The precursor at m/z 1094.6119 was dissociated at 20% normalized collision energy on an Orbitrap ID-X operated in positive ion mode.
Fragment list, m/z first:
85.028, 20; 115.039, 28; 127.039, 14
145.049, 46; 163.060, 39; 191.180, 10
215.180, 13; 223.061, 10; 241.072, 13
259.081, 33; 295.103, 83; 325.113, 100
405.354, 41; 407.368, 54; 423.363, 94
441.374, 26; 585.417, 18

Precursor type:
[M+NH4]+
Formula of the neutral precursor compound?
C53H88O22
Predicted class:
Lipids and lipid-like molecules > Prenol lipids > Terpene glycosides
Annotation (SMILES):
CC1(C)CCC2(COC3OC(CO)C(O)C(O)C3O)C(O)CC3(C)C(=CCC4C5(C)CCC(OC6OC(COC7OC(COC8OCC(O)C(O)C8O)C(O)C(O)C7O)C(O)C(O)C6O)C(C)(C)C5CCC43C)C2C1
Organisms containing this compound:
Gymnema sylvestre
